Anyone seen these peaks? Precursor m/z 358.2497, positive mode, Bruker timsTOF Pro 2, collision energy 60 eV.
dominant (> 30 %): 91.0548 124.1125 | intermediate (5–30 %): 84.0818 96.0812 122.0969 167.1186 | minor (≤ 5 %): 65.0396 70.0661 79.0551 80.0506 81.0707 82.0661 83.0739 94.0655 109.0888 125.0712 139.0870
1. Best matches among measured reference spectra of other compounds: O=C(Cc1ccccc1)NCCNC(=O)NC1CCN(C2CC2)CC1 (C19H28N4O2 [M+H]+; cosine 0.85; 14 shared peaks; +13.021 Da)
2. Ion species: [M+H]+
3. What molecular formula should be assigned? C21H31N3O2
4. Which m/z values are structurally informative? 91.0548 = benzyl/tropylium, 84.0818 = tetrahydropyridinium (piperidine type)
5. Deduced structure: O=C(NC1CCN(C2CC2)CC1)N1CCC(OCc2ccccc2)CC1
